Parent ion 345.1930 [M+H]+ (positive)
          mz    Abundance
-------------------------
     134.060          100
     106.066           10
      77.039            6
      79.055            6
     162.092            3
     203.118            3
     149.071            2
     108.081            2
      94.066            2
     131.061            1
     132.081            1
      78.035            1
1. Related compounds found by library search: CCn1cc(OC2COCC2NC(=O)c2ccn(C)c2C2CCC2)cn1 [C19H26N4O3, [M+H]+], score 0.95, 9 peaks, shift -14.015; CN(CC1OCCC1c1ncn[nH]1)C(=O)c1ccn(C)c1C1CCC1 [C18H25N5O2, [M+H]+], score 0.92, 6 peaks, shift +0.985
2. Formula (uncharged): C18H24N4O3
3. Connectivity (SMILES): Cn1cc(OC2COCC2NC(=O)c2ccn(C)c2C2CCC2)cn1
4. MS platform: Bruker timsTOF Pro 2
5. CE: 60 eV
6. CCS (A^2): 178.8
